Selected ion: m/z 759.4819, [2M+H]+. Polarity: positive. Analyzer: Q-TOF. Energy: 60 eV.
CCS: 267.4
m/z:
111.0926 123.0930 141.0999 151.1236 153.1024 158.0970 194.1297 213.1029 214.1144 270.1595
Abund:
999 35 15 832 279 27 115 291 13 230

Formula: C22H29N5O
Fragments: 213.1029 C13H13N2O+; 151.1236 C9H15N2+; 111.0926 C6H11N2+
Groups: urea, benzene ring, indole, pyrazole
Smiles: CCC(NC(=O)N1CCCn2c(cc3ccccc32)C1)c1c(C)nn(C)c1C
Name: N-[1-(1,3,5-trimethyl-1H-pyrazol-4-yl)propyl]-1H,2H,3H,4H,5H-[1,4]diazepino[1,2-a]indole-2-carboxamide
